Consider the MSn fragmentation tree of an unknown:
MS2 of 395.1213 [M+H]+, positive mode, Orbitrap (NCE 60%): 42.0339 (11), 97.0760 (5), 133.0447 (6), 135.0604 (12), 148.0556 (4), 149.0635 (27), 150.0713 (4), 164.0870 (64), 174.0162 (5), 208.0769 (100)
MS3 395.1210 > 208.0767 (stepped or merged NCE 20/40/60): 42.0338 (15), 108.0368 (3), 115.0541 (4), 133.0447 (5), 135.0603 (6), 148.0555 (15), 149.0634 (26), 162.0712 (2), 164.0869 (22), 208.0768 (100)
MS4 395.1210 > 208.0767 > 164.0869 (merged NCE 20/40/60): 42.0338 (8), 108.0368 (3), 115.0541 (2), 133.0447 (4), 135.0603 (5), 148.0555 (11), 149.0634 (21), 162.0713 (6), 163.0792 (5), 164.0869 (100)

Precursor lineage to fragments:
C19H18F3N2O4+ -(C8H7F2NO2)-> C11H11FNO2+ -(CO2)-> C10H11FN+
What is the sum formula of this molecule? C19H17F3N2O4
Top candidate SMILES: COC(=O)N1CCc2ccc(F)cc2C1C(=O)Nc1cccc(OC(F)F)c1
